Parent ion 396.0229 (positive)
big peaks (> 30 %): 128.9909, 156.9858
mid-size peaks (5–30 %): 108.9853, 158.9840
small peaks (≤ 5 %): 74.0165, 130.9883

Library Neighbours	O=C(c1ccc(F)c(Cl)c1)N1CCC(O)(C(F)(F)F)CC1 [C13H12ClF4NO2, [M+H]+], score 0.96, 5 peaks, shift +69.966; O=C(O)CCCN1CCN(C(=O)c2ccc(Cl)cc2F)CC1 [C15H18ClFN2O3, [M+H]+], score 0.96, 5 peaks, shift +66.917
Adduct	[M+H]+
Neutral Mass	395.0143
Candidate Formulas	C15H10ClN3O8 (0.0 ppm), C16H14ClN3O3S2 (-2.2 ppm), C16H11ClFN3O4S (+3.4 ppm), C18H6FN3O7 (-8.5 ppm); 205 CHNOPSFCl formulas within 10 ppm
Formula	C16H11ClFN3O4S
Rdbe	12
Smiles	S(=O)(=O)(c1ccccc1)n1nc(OC(=O)c2ccc(F)cc2Cl)cc1N
Instrument	Bruker timsTOF Pro 2
Collision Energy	60 eV
Ccs	182.6
